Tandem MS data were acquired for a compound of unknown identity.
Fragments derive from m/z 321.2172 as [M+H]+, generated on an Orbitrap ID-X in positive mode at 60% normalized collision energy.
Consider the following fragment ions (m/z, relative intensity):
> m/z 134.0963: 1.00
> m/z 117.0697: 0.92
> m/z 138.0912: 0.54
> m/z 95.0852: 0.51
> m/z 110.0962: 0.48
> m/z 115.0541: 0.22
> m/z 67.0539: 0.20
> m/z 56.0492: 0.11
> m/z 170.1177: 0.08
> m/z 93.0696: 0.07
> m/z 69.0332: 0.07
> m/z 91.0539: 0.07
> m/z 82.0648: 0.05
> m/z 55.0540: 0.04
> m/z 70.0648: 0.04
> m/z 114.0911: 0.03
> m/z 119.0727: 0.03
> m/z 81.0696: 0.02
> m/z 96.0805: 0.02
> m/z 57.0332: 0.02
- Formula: C18H28N2O3
- Structure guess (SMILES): COC(C1CCCN1)C(C)C(=O)NC(C)C(O)c1ccccc1
- Proposed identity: Dap-NE
